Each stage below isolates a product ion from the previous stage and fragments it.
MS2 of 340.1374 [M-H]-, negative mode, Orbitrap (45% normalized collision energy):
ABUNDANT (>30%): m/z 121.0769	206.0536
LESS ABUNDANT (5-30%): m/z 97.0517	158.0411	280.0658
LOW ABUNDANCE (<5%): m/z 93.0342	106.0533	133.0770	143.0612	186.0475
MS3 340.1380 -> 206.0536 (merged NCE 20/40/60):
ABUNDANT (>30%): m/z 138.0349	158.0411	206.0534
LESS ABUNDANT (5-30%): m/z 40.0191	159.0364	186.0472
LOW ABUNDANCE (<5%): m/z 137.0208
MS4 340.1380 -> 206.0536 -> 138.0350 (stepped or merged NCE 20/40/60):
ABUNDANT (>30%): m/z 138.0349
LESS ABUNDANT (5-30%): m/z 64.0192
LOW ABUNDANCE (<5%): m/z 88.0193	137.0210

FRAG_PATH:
C18H16F2N5- -(C8H10N2)-> C10H6F2N3-
1. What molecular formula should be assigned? C18H17F2N5
2. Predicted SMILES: Fc1cccc(F)c1-c1ccc(N2CCC(c3ncc[nH]3)CC2)nn1
